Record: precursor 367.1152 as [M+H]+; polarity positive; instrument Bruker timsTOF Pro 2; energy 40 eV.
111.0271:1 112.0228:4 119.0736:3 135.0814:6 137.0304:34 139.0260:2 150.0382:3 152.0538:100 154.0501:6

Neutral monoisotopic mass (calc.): 366.1072
What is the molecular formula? C17H22N2O3S2
Composition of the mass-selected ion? C17H23N2O3S2+
SMILES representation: c1sc(C2(NS(=O)(=O)c3cc(C)c(OC)cc3C)CCC2)nc1C
